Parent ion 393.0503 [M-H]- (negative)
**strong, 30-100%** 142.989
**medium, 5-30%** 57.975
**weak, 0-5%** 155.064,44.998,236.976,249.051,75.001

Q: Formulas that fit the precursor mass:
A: C10H21Cl2N4O6P (0.0 ppm), C18H19ClN2O2S2 (-0.2 ppm), C13H12Cl2N10O (+0.8 ppm), C17H21Cl2FO3S (+0.8 ppm), C17H13F6O2P (+4.7 ppm); 117 CHNOPSFCl formulas within 5 ppm
Q: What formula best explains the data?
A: C18H19ClN2O2S2
Q: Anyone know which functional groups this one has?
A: phenol; benzene ring; thiophene; aryl chloride
Q: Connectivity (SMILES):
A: CC1(C)CC2(CC(c3cccs3)c3cc(Cl)c(O)cc3O2)NC(=S)N1
Q: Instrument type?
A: Orbitrap ID-X
Q: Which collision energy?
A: 30% (normalized)
